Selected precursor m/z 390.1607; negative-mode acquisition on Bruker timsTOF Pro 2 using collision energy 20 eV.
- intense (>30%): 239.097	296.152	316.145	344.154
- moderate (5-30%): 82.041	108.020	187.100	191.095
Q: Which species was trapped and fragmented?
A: [M+HCOO]-
Q: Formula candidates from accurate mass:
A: C17H23N5OS (+0.5 ppm), C12H29FN3O3PS (-7.6 ppm), C14H27N5OS2 (-9.3 ppm); 44 CHNOPSFCl formulas within 10 ppm
Q: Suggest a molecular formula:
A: C17H23N5OS
Q: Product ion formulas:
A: 344.154 C17H22N5OS-, 296.152 C16H18N5O-, 239.097 C10H15N4OS-, 108.020 C4H2N3O-, 82.041 C3H4N3-
Q: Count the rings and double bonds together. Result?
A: 9
Q: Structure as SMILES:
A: CSC1(CNC(=O)Nc2ccn(CCc3ccncc3)n2)CCC1
